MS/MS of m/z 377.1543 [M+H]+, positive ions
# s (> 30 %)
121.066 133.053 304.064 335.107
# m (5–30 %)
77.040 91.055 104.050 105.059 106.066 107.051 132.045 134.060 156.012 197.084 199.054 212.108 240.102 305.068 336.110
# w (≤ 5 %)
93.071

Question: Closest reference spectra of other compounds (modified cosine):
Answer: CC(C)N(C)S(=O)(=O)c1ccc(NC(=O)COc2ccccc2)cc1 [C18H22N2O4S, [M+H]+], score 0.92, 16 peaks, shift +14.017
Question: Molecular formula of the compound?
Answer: C19H24N2O4S
Question: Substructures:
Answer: amide; sulfonamide; benzene ring
Question: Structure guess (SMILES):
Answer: Cc1ccccc1OCC(=O)Nc1ccc(S(=O)(=O)N(C)C(C)C)cc1
Question: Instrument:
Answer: Bruker timsTOF Pro 2
Question: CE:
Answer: 20/40/60 eV combined
Question: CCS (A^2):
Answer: 197.4
